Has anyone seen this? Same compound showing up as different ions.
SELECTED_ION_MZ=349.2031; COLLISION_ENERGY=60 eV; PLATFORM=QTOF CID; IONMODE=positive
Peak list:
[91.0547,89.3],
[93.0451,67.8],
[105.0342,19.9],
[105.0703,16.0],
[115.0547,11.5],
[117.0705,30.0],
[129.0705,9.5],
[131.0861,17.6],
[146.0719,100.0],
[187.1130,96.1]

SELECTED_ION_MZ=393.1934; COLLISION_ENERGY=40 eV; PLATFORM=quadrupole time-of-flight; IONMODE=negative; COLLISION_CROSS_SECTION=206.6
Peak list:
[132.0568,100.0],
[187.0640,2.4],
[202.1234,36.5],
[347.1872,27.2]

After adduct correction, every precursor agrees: 348.1958 from 349.2031 as [M+H]+, 348.1952 from 393.1934 as [M+HCOO]-.
Determine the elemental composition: C21H24N4O
Main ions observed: from the [M+H]+ precursor, 187.1130 C13H15O+, 146.0719 C8H8N3+, 117.0705 C9H9+, 105.0342 C7H5O+, 91.0547 C7H7+
Structural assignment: O=C(NCCc1nnc2ccccn12)c1ccc(C2CCCCC2)cc1
